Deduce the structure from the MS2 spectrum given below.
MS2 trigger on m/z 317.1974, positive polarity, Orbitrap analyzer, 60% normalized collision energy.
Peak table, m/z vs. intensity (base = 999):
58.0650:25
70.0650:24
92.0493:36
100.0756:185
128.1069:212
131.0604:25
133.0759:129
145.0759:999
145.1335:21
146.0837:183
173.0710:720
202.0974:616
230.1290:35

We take [M+H]+, so the intact neutral weighs 317.1974 - 1.0073 = 316.1901 Da.
Against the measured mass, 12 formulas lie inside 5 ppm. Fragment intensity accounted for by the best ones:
C8H26FN8O2P +0.3 ppm, 88%
C9H26ClFN8O -0.3 ppm, 44%
C17H24N4O2 +0.6 ppm, 100%
C14H25FN4O3 -3.0 ppm, 16%
C12H25ClN8 +3.3 ppm, 45%
Given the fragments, C17H24N4O2 is the most plausible formula (+0.6 ppm; RDBE 8).
With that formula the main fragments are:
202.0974 C11H12N3O+, loss of C6H13NO
173.0710 C10H9N2O+, loss of C7H16N2O
145.0759 C9H9N2+, loss of C8H16N2O2
128.1069 C7H14NO+, loss of C10H11N3O
100.0756 C5H10NO+, loss of C12H15N3O; methylene-morpholinium
The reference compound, Cc1nc2ccccc2n1CC(=O)NCCCN1CCOCC1, has the formula C17H24N4O2.
